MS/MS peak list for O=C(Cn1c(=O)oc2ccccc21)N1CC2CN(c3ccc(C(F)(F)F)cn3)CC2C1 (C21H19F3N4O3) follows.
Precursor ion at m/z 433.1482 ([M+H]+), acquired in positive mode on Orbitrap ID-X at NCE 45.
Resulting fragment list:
BEGIN PEAKS
58.065 : 2 (C3H8N+)
95.049 : 3 (C6H7O+)
128.030 : 6 (C6H4F2N+)
148.039 : 55 (C8H6NO2+)
155.085 : 6
189.063 : 2 (C8H8F3N2+)
203.082 : 4 (C11H11N2O2+)
258.122 : 14 (C12H15F3N3+)
393.135 : 6 (C21H18FN4O3+)
413.142 : 100 (C21H19F2N4O3+)
433.148 : 3 (C21H20F3N4O3+)
END PEAKS
